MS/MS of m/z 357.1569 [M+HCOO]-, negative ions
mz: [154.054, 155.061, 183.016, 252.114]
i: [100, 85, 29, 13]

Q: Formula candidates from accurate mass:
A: C17H20N4O2 (+0.2 ppm), C10H25N4O5P (+7.8 ppm), C9H25ClN8S (-7.8 ppm), C15H19F3N4 (+8.1 ppm), C13H26ClFN2O3 (-9.3 ppm); 31 CHNOPSFCl formulas within 10 ppm
Q: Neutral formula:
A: C17H20N4O2
Q: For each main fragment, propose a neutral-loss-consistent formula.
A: 252.114 C15H14N3O-, 155.061 C10H7N2-, 154.054 C10H6N2-
Q: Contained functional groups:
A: amide; alcohol; tertiary amine; nitrile; pyridine; piperidine
Q: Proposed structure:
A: N#Cc1c(CN2CCCC(O)(CC(N)=O)C2)cn2ccccc12
Q: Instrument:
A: Bruker timsTOF Pro 2
Q: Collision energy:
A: 60 eV
Q: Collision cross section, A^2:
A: 196.1
